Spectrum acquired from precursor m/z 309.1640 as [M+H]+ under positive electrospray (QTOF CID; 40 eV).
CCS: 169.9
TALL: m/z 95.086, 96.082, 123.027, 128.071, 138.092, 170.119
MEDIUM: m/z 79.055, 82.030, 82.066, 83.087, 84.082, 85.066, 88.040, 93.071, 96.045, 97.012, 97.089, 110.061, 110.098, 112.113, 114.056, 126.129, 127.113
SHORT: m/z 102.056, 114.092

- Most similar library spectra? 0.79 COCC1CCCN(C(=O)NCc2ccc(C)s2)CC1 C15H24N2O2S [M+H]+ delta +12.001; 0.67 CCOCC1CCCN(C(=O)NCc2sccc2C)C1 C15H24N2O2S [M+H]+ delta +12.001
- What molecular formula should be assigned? C16H24N2O2S
- Formula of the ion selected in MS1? C16H25N2O2S+
- Identify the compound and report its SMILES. c1sccc1C1CC1NC(=O)N1CCC(OC)C(C)(C)C1
- Name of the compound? rac-4-methoxy-3,3-dimethyl-N-[(1R,2S)-2-(thiophen-3-yl)cyclopropyl]piperidine-1-carboxamide
